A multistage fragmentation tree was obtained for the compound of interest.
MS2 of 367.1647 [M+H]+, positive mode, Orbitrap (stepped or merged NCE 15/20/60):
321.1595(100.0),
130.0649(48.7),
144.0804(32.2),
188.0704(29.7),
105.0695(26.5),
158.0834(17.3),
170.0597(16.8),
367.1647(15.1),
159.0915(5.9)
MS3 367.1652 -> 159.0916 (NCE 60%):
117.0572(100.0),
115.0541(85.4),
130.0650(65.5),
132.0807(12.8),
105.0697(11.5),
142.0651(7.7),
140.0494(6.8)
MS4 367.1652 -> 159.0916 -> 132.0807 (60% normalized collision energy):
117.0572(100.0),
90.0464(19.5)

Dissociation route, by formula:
C21H23N2O4+ -(C11H12O4)-> C10H11N2+ -(CHN)-> C9H10N+
Based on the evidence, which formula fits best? C21H22N2O4
SMILES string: Cc1ccc(C)c(OCC(=O)NC(Cc2c[nH]c3ccccc23)C(=O)O)c1
